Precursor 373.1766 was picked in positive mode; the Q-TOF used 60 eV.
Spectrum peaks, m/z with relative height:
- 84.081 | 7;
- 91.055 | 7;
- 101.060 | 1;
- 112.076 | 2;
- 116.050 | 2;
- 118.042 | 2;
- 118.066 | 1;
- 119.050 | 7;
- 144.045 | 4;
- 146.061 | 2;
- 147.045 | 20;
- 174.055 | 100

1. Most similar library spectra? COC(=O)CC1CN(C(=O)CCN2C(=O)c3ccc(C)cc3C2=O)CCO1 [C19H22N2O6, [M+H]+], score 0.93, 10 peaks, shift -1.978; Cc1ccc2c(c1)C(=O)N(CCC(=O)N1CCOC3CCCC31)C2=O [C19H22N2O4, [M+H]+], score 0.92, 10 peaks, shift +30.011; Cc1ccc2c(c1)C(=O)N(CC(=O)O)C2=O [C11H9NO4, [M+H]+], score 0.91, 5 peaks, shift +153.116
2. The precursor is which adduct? [M+H]+
3. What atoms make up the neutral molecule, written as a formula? C20H24N2O5
4. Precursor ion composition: C20H25N2O5+
5. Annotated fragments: 174.055 C10H8NO2+; 147.045 C9H7O2+; 91.055 C7H7+
6. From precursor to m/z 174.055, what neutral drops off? C10H17NO3
7. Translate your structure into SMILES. O(CC)C(=O)C1CCCN(C(=O)CCN2C(=O)c3ccc(C)cc3C2=O)C1
